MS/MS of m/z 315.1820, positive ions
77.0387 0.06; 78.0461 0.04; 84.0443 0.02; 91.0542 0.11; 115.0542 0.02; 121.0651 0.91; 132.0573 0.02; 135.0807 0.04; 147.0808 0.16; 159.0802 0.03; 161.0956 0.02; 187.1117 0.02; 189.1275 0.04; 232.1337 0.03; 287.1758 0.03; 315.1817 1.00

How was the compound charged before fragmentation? [M+H]+
Formula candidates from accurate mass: C9H24ClFN8O (+0.5 ppm), C17H22N4O2 (+1.4 ppm), C15H21F3N4 (+9.2 ppm); 28 CHNOPSFCl formulas within 10 ppm
Molecular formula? C17H22N4O2
Main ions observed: 147.0808 C10H11O+, 121.0651 C8H9O+, 91.0542 C7H7+
Report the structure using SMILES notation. COc1ccc(CC2CCCN(C(=O)c3cnnn3C)C2)cc1
MS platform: Bruker timsTOF Pro 2
Energy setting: 20/40/60 eV combined
CCS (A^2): 169.1
